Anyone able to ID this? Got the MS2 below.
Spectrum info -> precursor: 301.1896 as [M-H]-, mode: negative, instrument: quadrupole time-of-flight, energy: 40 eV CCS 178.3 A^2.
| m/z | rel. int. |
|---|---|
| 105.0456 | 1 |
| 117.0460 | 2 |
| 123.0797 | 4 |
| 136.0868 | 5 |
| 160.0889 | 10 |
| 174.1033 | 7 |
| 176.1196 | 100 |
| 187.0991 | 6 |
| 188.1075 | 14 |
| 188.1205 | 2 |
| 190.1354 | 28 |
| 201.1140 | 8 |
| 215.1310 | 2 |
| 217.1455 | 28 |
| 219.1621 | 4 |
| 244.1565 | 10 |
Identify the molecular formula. C14H22N8. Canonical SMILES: CC(C)c1n[nH]c(C2CN(c3nnnn3C)CC2C2CC2)n1.
